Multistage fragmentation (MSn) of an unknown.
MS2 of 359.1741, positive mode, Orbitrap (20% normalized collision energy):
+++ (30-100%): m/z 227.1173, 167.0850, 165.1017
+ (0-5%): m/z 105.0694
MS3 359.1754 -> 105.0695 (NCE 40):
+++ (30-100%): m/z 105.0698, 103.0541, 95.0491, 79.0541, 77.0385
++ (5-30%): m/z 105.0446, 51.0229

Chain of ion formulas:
C23H23N2O2+ -(C15H14N2O2)-> C8H9+
1. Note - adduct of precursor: [M+H]+
2. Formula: C23H22N2O2
3. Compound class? Benzene and substituted derivatives / Diphenylmethanes
4. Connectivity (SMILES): O=C(CCc1ccccc1)NNC(=O)C(c1ccccc1)c1ccccc1
